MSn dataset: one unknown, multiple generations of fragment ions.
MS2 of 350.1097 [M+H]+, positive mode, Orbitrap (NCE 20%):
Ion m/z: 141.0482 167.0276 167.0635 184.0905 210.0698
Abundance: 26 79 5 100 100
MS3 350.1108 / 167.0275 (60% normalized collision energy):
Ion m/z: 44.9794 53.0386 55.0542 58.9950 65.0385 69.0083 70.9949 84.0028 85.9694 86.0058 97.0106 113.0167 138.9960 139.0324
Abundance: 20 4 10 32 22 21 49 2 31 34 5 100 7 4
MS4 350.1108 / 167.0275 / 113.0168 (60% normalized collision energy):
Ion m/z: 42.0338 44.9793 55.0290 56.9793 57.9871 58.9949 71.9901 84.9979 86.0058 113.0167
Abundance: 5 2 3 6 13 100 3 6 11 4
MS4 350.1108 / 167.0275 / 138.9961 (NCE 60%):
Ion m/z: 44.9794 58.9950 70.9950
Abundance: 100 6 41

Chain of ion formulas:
C15H20N5OS2+, minus C8H13N3S gives C7H7N2OS+, minus C3H2O gives C4H5N2S+
C15H20N5OS2+, minus C8H13N3S gives C7H7N2OS+, minus C2H4 gives C5H3N2OS+
Provide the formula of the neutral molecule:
C15H19N5OS2
In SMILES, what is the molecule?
O=C(Nc1nc(C2CC2)cs1)NC1CCN(c2nccs2)CC1
